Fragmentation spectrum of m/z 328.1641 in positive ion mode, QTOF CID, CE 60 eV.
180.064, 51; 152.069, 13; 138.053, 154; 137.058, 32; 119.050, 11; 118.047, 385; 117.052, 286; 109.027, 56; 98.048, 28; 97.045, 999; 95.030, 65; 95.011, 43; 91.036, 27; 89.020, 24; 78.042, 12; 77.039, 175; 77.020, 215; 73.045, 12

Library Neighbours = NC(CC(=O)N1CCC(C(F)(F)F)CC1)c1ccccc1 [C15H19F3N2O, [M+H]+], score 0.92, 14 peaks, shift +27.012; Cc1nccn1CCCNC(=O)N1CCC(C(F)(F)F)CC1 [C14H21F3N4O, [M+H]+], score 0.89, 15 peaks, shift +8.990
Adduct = [M+H]+
Candidate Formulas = C13H22ClN7O (-1.9 ppm), C15H25ClF3NO (-2.6 ppm), C11H26N3O6P (+2.8 ppm), C16H20F3N3O (+3.0 ppm), C15H28ClF2NS (-9.4 ppm); 36 CHNOPSFCl formulas within 10 ppm
Formula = C16H20F3N3O
Fragments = 180.064 C7H9F3NO+, 138.053 C5H7F3N+, 118.047 C5H6F2N+, 117.052 C6H7F2+, 109.027 C4H4F3+, 97.045 C6H6F+, 77.039 C6H5+, 77.020 C3H3F2+
Diagnostic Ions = 77.039 = phenyl
Smiles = NC1c2ccccc2CC1NC(=O)N1CCC(C(F)(F)F)CC1
Name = N-[(1R,2R)-1-amino-2,3-dihydro-1H-inden-2-yl]-4-(trifluoromethyl)piperidine-1-carboxamide
